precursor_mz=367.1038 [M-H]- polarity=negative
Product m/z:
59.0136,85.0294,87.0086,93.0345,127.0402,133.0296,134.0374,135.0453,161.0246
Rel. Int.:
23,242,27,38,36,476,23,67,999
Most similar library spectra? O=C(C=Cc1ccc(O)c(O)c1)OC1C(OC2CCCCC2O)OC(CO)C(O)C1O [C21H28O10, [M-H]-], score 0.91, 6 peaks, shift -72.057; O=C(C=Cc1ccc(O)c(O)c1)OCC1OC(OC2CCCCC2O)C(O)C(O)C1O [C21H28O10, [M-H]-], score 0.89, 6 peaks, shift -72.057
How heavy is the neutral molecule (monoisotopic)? 368.1107
Formula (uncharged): C17H20O9
Molecule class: Alcohols and polyols
npclassifier: Shikimates and Phenylpropanoids; Phenylpropanoids (C6-C3)
Inferred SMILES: COC(=O)C1(O)CC(O)C(O)C(OC(=O)C=Cc2ccc(O)c(O)c2)C1
Isolated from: Sinoadina racemosa, Chimarrhis turbinata, Centaurea bracteata, Viburnum dilatatum, among others
Instrument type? Orbitrap ID-X
CE: NCE 60
